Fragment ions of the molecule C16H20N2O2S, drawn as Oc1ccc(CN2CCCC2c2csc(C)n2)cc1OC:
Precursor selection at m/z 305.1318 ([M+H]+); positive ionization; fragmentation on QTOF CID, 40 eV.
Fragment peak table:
minor, 0-5%: 169.080 [C8H13N2S+] 111.027 [C6H7S+]. intermediate, 5-30%: 152.053 [C8H10NS+] 122.037 [C7H6O2+] 94.042 [C6H6O+]. dominant, 30-100%: 137.060 [C8H9O2+].
Collision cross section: 171.4
